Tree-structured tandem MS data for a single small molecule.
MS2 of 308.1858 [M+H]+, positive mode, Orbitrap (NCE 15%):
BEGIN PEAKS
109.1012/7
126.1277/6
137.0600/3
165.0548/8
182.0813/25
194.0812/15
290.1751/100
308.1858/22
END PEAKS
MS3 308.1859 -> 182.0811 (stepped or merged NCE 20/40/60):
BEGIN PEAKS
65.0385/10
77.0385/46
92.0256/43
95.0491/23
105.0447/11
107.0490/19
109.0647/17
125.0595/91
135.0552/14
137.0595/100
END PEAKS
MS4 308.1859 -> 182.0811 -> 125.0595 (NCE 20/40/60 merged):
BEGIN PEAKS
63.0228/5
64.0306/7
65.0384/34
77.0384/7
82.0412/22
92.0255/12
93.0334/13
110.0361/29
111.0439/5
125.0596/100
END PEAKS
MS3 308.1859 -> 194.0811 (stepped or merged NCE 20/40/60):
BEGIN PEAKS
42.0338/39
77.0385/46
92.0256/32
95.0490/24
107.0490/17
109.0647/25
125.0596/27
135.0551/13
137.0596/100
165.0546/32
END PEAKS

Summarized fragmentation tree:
C17H26NO4+ -(C8H14O)-> C9H12NO3+ -(C2H3NO)-> C7H9O2+
C17H26NO4+ -(C7H14O)-> C10H12NO3+
Formula: C17H25NO4
Smiles: COc1cccc(OCC(=O)NCC(O)C2CCCCC2)c1
